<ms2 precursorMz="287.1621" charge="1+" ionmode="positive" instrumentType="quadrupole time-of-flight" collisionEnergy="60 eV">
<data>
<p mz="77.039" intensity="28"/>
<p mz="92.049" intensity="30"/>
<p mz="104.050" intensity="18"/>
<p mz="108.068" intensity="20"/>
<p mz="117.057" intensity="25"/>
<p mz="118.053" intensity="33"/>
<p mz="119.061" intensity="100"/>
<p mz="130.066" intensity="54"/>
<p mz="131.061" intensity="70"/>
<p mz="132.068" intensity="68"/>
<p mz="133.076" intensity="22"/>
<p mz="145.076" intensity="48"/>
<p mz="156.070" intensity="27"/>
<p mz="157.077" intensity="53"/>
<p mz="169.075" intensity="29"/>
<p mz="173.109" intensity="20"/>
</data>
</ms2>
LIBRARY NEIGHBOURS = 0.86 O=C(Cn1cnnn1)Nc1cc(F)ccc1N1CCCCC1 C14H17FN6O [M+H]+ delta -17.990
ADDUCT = [M+H]+
CANDIDATE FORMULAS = C14H18N6O (+2.1 ppm), C12H23N4O2P (-3.6 ppm), C14H26N2S2 (+3.8 ppm), C13H23ClN4O (-4.2 ppm), C16H27ClS (+9.2 ppm); 20 CHNOPSFCl formulas within 10 ppm
FORMULA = C14H18N6O
DIAGNOSTIC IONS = 77.039 = phenyl
GROUPS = amide, aniline nitrogen, benzene ring, piperidine
SMILES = c1(N2CCCCC2)ccccc1NC(=O)Cn1cnnn1
